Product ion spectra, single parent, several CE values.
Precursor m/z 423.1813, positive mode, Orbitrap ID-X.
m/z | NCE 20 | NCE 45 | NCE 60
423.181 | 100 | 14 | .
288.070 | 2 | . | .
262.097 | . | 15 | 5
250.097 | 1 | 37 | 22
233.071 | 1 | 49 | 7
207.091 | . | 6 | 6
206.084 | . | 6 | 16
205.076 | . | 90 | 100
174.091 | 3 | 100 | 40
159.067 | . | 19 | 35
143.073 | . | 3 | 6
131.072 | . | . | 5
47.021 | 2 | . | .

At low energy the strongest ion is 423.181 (C26H23N4O2+), but at high energy 205.076 (C14H9N2+) outgrows it.
ADDUCT: [M+H]+
FRAGMENTS: 262.097 C16H12N3O+; 250.097 C15H12N3O+; 233.071 C15H9N2O+; 206.084 C14H10N2+; 205.076 C14H9N2+; 174.091 C11H12NO+
FORMULA: C26H22N4O2
CLASS: Organoheterocyclic compounds / Quinolines and derivatives
SMILES: c1(-c2ccccn2)cc(C(=O)NCCc2c[nH]c3ccc(OC)cc23)c2ccccc2n1
NAME: N-[2-(5-METHOXY-1H-INDOL-3-YL)ETHYL]-2-(PYRIDIN-2-YL)QUINOLINE-4-CARBOXAMIDE
